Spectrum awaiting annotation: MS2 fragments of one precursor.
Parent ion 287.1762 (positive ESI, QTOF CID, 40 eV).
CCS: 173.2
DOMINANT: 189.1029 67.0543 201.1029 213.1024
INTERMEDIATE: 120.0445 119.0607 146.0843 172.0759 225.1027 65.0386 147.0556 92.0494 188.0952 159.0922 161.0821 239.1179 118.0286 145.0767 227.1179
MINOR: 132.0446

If [M+H]+ is correct, the neutral compound is 287.1762 - 1.0073 = 286.1689 Da.
10 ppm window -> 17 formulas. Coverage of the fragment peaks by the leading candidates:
C8H24FN6O2P +2.4 ppm, 59%
C17H22N2O2 +2.8 ppm, 92%
C15H27O3P -3.0 ppm, 66%
C12H23ClN6 +5.8 ppm, 84%
C10H19FN8O +8.2 ppm, 87%
The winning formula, C17H22N2O2, shows a +2.8 ppm deviation and RDBE 8.
So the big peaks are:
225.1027 C14H13N2O+, loss of C3H10O
213.1024 C13H13N2O+, loss of C4H10O
201.1029 C12H13N2O+, loss of C5H10O
189.1029 C11H13N2O+, loss of C6H10O
172.0759 C11H10NO+, loss of C6H13NO
146.0843 C9H10N2+, loss of C8H13O2
67.0543 C5H7+, loss of C12H16N2O2
Substructures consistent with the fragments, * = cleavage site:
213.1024 *CC(*)Nc1cccc(-c2nc(C)c(C)o2)c1
201.1029 *C(*)Nc1cccc(-c2nc(C)c(C)o2)c1
189.1029 *Nc1cccc(-c2nc(C)c(C)o2)c1
172.0759 *c1cccc(-c2nc(C)c(C)o2)c1
Answer: C17H22N2O2, n1c(-c2cccc(NC(COC)C3CC3)c2)oc(C)c1C
